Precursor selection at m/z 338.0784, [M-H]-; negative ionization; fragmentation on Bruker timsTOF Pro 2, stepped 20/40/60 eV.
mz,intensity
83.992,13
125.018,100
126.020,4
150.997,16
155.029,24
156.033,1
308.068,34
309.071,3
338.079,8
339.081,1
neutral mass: 339.0853
fragments: 308.068 C14H12F2N3OS-, 155.029 C6H7N2OS-, 125.018 C5H5N2S-
neutral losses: CH2O (formaldehyde) to 308.068
formula: C15H15F2N3O2S
rdbe: 9
groups: urea; benzene ring; thiazole; aryl fluoride
name: 1-[2-(2,5-difluorophenyl)ethyl]-3-{4H,6H,7H-pyrano[4,3-d][1,3]thiazol-2-yl}urea
smiles: C1Cc2nc(NC(=O)NCCc3cc(F)ccc3F)sc2CO1
